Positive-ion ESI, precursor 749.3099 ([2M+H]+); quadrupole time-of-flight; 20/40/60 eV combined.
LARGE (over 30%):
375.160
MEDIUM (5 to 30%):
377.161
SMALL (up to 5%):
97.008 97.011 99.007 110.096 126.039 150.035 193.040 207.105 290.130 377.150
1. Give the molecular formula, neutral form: C17H22N6O2S
2. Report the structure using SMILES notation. NC(=O)Cn1cc(C(=O)N(Cc2ccsc2)C2CC23CCNCC3)nn1
